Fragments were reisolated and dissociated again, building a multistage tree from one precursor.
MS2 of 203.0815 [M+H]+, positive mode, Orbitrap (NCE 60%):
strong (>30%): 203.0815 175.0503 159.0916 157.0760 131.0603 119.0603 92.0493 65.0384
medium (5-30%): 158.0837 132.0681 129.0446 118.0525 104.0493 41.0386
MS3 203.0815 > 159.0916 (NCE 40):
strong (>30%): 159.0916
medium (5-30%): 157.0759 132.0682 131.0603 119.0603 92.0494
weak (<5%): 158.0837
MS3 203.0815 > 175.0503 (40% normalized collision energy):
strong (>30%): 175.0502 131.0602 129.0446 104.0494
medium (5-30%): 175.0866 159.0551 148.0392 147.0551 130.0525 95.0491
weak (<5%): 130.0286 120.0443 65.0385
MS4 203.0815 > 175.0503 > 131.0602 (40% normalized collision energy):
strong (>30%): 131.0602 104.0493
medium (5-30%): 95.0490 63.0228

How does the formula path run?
C11H11N2O2+ -(CO2)-> C10H11N2+
C11H11N2O2+ -(C2H4)-> C9H7N2O2+ -(CO2)-> C8H7N2+
1. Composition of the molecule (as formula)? C11H10N2O2
2. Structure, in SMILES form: O=C(O)c1ccc2nc3n(c2c1)CCC3
